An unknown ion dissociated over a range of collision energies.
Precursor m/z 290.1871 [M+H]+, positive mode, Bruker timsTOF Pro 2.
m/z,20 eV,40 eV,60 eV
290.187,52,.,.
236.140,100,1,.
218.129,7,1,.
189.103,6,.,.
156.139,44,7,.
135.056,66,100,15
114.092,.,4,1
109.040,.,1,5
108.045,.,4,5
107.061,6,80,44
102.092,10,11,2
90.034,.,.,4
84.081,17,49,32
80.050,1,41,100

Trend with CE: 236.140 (C12H18N3O2+) dominant early, 80.050 (C5H6N+) dominant late.
{"formula": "C16H23N3O2", "smiles": "O=C(c1c[nH]nc1C1CC1)N1CCCC(OCC2CC2)C1", "name": "1-(3-cyclopropyl-1H-pyrazole-4-carbonyl)-3-(cyclopropylmethoxy)piperidine"}
